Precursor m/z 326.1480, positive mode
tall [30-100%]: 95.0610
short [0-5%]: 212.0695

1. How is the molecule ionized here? [M+H]+
2. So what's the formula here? C16H18F3N3O
3. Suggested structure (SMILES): Cn1ccc(CN2CC(O)CC2c2ccc(C(F)(F)F)cc2)n1
4. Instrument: Bruker timsTOF Pro 2
5. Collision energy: 40 eV
6. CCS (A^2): 172.8
